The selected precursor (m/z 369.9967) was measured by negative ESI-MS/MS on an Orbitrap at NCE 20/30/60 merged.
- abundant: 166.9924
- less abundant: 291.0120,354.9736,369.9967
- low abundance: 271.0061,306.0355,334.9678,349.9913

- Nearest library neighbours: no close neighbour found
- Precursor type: [M-H]-
- Anyone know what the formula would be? C13H7F6NO3S
- Formula, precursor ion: C13H6F6NO3S-
- Can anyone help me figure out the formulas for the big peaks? 354.9736 C12H3F6NO3S-, 334.9678 C12H2F5NO3S-
- Molecular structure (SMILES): COc1ccc(NS(=O)(=O)c2c(F)c(F)c(F)c(F)c2F)cc1F
- Which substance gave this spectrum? Batabulin
